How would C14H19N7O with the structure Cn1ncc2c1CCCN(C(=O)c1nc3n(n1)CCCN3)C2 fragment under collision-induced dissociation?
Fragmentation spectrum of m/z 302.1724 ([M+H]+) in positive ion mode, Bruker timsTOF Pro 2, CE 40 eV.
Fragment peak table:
109.0767 = 999 C6H9N2+ / 123.0307 = 59 C4H3N4O+ / 135.0924 = 73 C8H11N2+ / 151.0623 = 670 C6H7N4O+ / 169.0726 = 26
